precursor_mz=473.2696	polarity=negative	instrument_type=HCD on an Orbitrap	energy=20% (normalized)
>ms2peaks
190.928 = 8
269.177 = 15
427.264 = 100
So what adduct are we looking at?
[M+HCOO]-
What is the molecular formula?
C23H36N6S
Which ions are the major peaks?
427.264 C23H35N6S-
Molecule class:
Organoheterocyclic compounds > Diazinanes > Piperazines
Molecule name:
D-I03
Deduced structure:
CCN(CC)CCNC(=S)Nc1ccc2nc(N3CCN(CC)CC3)cc(C)c2c1
